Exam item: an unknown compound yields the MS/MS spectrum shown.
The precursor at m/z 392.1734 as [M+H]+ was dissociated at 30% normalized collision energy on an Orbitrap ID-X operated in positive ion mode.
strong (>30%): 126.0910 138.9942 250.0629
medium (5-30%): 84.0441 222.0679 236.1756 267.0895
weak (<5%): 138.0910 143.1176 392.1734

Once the [M+H]+ adduct is accounted for, M = 392.1734 - 1.0073 = 391.1661 Da.
49 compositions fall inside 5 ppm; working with C20H26ClN3O3 (-0.4 ppm; RDBE 9).
Formulas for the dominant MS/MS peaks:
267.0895 C13H16ClN2O2+, loss of C7H11NO
250.0629 C13H13ClNO2+, loss of C7H14N2O
236.1756 C13H22N3O+, loss of C7H5ClO2
222.0679 C12H13ClNO+, loss of C8H14N2O2
138.9942 C7H4ClO+, loss of C13H23N3O2
126.0910 C7H12NO+, loss of C13H15ClN2O2
84.0441 C4H6NO+, loss of C16H21ClN2O2
Suggested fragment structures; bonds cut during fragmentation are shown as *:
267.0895 *NC(=O)C1CCCN(C(=O)c2ccc(Cl)cc2)C1
250.0629 *C(=O)C1CCCN(C(=O)c2ccc(Cl)cc2)C1
222.0679 *C1CCCN(C(=O)c2ccc(Cl)cc2)C1
138.9942 *C(=O)c1ccc(Cl)cc1
Spectrum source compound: CC(C)N1CC(NC(=O)C2CCCN(C(=O)c3ccc(Cl)cc3)C2)CC1=O, C20H26ClN3O3.
